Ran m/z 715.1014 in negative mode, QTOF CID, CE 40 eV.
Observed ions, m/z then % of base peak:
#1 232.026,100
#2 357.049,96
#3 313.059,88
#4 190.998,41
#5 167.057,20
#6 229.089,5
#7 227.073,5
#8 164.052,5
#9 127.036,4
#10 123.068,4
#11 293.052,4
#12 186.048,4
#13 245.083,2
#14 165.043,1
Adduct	[2M-H]-
Formula	C13H12F2N4O4S
Smiles	n12cnnc1CN(S(=O)(=O)Cc1ccc(F)cc1F)C(C(=O)O)C2
